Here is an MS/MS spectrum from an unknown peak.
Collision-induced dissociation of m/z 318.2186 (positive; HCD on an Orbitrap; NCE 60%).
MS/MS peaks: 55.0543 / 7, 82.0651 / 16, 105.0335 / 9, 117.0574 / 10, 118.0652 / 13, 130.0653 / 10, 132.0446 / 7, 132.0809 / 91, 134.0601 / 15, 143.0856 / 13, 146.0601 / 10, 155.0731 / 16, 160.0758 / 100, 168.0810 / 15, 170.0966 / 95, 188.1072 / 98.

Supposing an [M+H]+ ion, M works out to 318.2186 - 1.0073 = 317.2113 Da.
Candidate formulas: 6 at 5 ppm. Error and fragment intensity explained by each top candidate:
C15H28FN3O3 -0.5 ppm, 4%
C11H27N9S +1.0 ppm, 4%
C16H32NO3P -2.1 ppm, 4%
C18H27N3O2 +3.1 ppm, 97%
C8H25F2N9O2 +4.4 ppm, 40%
Best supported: C18H27N3O2, mass error +3.1 ppm, RDBE 7.
Main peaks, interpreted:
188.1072 C12H14NO+, loss of C6H14N2O
170.0966 C12H12N+, loss of C6H16N2O2
160.0758 C10H10NO+, loss of C8H18N2O
155.0731 C11H9N+, loss of C7H19N2O2
132.0809 C9H10N+, loss of C9H18N2O2
Portions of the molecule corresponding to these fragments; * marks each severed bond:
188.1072 *C(=O)c1ccccc1N1CCCCC1
So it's c1cccc(C(=O)NCC2CN(C)CCO2)c1N1CCCCC1, which fits C18H27N3O2.
